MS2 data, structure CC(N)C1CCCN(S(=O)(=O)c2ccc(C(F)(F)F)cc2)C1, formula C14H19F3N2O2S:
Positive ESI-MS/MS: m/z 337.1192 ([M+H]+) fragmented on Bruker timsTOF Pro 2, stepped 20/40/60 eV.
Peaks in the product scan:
strong (>30%): 145.0263 [C7H4F3+] 320.0931 [C14H17F3NO2S+] 337.1199 [C14H20F3N2O2S+]
medium (5-30%): 110.0967 [C7H12N+] 173.0325 208.9882 [C7H4F3O2S+] 252.0306 [C9H9F3NO2S+]
weak (<5%): 82.0654 [C5H8N+] 83.0858 [C6H11+] 96.0806 [C6H10N+] 278.0466 [C11H11F3NO2S+] 322.0913
Ion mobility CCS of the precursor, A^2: 175.1
